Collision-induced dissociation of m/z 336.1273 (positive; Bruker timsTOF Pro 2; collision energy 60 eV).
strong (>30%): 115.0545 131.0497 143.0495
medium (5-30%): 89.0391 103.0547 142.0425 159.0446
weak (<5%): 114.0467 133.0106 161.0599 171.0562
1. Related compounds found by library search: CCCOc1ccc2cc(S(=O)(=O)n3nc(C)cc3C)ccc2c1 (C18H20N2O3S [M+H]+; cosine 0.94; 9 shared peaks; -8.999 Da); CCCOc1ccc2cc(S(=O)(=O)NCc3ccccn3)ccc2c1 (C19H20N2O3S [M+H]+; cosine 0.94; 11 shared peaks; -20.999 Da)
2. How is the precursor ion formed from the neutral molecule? [M+H]+
3. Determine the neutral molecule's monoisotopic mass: 335.1191
4. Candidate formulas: C17H21NO4S (+2.7 ppm), C15H24ClFNO2P (-5.1 ppm), C14H19F2NO6 (+5.9 ppm), C14H17N5O5 (-8.8 ppm); 60 CHNOPSFCl formulas within 10 ppm
5. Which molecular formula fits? C17H21NO4S
6. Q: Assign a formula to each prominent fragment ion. 143.0495 C10H7O+, 142.0425 C10H6O+, 115.0545 C9H7+, 114.0467 C9H6+
7. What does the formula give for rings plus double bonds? 8
8. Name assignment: 4-[(6-propoxynaphthalen-2-yl)sulfonyl]morpholine
9. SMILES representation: CCCOc1ccc2cc(S(=O)(=O)N3CCOCC3)ccc2c1
